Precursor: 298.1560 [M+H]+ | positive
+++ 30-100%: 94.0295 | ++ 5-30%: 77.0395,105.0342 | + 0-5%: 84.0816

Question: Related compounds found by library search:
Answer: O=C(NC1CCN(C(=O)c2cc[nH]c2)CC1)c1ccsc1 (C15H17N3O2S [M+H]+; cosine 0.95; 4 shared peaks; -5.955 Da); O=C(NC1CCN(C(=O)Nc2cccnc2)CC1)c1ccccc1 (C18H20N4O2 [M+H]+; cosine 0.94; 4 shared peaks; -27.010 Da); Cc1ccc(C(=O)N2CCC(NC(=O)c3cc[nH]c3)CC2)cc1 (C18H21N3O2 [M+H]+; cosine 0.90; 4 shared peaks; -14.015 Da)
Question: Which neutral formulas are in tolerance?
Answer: C8H21FN7O2P (+3.0 ppm), C17H19N3O2 (+3.4 ppm), C9H24ClN7S (-5.1 ppm), C9H23N5O4S (+5.5 ppm), C14H23N3O2S (-8.0 ppm); 21 CHNOPSFCl formulas within 10 ppm
Question: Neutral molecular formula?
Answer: C17H19N3O2
Question: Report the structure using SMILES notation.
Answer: O=C(NC1CCN(C(=O)c2cc[nH]c2)CC1)c1ccccc1
Question: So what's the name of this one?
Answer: N-[1-(1H-pyrrole-3-carbonyl)piperidin-4-yl]benzamide
Question: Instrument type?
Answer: Bruker timsTOF Pro 2
Question: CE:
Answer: 60 eV
Question: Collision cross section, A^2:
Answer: 174.3
